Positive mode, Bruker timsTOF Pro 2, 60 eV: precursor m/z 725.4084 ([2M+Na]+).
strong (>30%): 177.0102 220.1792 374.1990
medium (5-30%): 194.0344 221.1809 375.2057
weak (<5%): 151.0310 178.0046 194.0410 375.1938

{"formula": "C17H29N5OS", "groups": "tertiary amine; urea; piperidine; thiazole", "name": "1-{1'-methyl-[1,4'-bipiperidin]-4-yl}-3-[2-(1,3-thiazol-2-yl)ethyl]urea", "smiles": "CN1CCC(N2CCC(NC(=O)NCCc3nccs3)CC2)CC1"}
